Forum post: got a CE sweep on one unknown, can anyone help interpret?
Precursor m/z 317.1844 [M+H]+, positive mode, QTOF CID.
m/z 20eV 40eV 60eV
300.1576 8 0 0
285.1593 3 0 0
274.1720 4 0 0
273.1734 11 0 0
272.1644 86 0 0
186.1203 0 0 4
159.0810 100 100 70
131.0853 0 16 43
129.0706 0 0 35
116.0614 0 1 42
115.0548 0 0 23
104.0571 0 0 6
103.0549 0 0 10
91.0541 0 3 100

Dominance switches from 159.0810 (C11H11O+) to 91.0541 (C7H7+) across the collision energy range.
Formula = C18H24N2O3
Smiles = COCC1(C(N)=O)CCCN1C(=O)c1ccc2c(c1)CCCC2
